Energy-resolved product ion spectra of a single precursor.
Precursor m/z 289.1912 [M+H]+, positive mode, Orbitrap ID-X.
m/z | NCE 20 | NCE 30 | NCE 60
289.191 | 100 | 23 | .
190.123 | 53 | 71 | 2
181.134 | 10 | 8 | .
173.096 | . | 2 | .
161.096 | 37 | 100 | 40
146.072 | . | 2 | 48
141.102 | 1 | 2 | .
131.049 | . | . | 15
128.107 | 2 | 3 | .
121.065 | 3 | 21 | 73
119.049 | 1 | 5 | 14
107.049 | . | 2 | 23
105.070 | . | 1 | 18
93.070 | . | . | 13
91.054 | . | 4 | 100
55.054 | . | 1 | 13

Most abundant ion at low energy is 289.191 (C17H25N2O2+); at high energy it is 91.054 (C7H7+).
So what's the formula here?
C17H24N2O2
Which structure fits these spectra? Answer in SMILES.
COc1ccccc1C1CCCN1CC(=O)NCC1CC1
